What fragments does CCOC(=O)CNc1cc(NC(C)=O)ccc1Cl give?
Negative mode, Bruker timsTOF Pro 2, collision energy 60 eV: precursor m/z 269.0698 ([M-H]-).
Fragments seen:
<moz>90.0352 103.0299 104.0373 117.0451 118.0287 131.0248 133.0537 145.0420 153.0211 167.0013 195.0314</moz>
<height>0.13 0.12 0.02 0.34 0.05 1.00 0.04 0.18 0.07 0.94 0.06</height>
<annotation>"C6H4N-" "C6H3N2-" "" "C7H5N2-" "C7H4NO-" "C7H3N2O-" "" "" "C7H6ClN2-" "C7H4ClN2O-" "C9H8ClN2O-"</annotation>
